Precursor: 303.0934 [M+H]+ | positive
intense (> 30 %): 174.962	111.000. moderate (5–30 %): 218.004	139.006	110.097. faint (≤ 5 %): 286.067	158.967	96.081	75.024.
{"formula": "C13H19ClN2O2S", "groups": "primary amine, sulfonamide, benzene ring, piperidine, aryl chloride", "smiles": "CC(N)C1CCCN(S(=O)(=O)c2ccc(Cl)cc2)C1", "instrument": "Bruker timsTOF Pro 2", "collision_energy": "40 eV", "ccs": "167.4"}
